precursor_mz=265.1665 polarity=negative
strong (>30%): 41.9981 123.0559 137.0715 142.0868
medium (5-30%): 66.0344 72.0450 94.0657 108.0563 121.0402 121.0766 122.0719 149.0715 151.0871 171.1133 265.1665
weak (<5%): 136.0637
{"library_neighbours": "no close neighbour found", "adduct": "[M-H]-", "formula": "C13H22N4O2", "precursor_ion": "C13H21N4O2-", "fragments": "142.0868 C7H12NO2-, 122.0719 C6H8N3-, 121.0402 C6H5N2O-, 108.0563 C5H6N3-, 94.0657 C6H8N-, 72.0450 C3H6NO-, 66.0344 C4H4N-, 41.9981 CNO-", "groups": "amide, alcohol", "smiles": "CC(C)CC(O)CNC(=O)Cn1cc(C2CC2)nn1", "instrument": "Orbitrap ID-X", "collision_energy": "30% (normalized)"}
